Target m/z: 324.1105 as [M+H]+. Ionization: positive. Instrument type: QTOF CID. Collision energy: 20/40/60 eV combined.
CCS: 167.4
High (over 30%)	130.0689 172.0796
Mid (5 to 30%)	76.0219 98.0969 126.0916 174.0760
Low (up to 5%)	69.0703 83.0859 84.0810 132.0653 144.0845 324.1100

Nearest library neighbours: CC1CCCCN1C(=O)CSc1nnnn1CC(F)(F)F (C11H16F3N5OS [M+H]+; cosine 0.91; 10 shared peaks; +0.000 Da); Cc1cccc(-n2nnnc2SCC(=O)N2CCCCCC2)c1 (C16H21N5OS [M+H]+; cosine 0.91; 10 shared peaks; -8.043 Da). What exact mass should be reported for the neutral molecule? 323.1028. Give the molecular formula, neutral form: C11H16F3N5OS. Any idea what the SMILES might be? CC1CCCN(C(=O)CSc2nnnn2CC(F)(F)F)C1.
